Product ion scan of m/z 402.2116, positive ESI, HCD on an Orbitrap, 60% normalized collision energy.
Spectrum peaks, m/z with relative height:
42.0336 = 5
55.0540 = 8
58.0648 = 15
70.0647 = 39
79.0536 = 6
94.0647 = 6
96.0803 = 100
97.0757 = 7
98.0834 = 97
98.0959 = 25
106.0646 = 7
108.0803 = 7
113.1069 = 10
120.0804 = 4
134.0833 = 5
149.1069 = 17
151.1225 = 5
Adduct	[M+H]+
Formula	C18H26F3N5O2
Smiles	CN1CCN(CC#CCOC2CCN(Cc3nnc(C(F)(F)F)o3)CC2)CC1
